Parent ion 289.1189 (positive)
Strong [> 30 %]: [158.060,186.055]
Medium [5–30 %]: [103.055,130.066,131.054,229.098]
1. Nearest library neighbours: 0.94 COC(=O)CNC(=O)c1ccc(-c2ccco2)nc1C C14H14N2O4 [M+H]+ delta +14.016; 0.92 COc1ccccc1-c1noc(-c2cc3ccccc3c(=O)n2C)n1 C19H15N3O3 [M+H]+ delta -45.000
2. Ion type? [M+H]+
3. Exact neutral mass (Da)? 288.1110
4. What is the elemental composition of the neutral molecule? C15H16N2O4
5. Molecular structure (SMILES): COC(=O)C(C)NC(=O)c1ccc(-c2ccco2)nc1C
6. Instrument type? Bruker timsTOF Pro 2
7. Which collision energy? 40 eV
8. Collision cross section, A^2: 168.0
